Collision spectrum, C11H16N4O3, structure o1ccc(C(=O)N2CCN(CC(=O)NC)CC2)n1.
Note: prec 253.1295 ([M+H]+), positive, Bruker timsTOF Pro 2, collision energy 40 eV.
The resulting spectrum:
mz <- c(94.030, 96.009, 97.077, 98.085, 137.072, 139.051, 165.067, 194.093)
rel_int <- c(9, 63, 9, 26, 15, 86, 100, 59)
annotation <- c("C5H4NO+", "C4H2NO2+", "C5H9N2+", "C5H10N2+", "C7H9N2O+", "C6H7N2O2+", "C8H9N2O2+", "C9H12N3O2+")
